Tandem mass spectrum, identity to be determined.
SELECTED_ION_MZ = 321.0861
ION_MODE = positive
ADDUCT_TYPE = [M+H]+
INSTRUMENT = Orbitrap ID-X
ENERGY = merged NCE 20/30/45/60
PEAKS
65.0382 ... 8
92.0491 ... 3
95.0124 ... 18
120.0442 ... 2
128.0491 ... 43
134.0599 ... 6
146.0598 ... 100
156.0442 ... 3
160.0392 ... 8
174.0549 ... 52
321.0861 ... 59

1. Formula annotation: C18H12N2O4
2. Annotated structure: O=C(OCc1cc(-c2ccco2)on1)c1ccc2ccccc2n1
